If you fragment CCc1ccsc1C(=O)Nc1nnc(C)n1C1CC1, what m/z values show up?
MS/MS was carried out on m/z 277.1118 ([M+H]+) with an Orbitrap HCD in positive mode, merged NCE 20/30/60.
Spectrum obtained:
55.0179;9
67.0543;7
95.0493;5
97.0108;12 "C5H5S+"
111.0265;22 "C6H7S+"
121.0110;3 "C7H5S+"
139.0209;100 "C7H7OS+"
277.1117;55 "C13H17N4OS+"
